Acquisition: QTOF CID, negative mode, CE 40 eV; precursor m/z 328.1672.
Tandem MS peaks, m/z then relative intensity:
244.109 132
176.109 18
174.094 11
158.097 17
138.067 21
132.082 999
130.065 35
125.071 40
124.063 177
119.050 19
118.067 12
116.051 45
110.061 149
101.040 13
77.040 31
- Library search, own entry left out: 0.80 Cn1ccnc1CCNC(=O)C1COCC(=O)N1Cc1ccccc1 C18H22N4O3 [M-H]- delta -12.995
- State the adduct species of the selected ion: [M-H]-
- What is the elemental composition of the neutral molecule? C18H23N3O3
- Top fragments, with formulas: 244.109 C13H14N3O2-; 132.082 C9H10N-; 124.063 C6H8N2O-; 116.051 C8H6N-; 110.061 C6H8NO-
- RDBE: 9
- Structure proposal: c1(C(C)C)cc(NC(=O)N2CC(C)OC(c3ccccc3)C2)no1
- So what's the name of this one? 2-methyl-6-phenyl-N-[5-(propan-2-yl)-1,2-oxazol-3-yl]morpholine-4-carboxamide
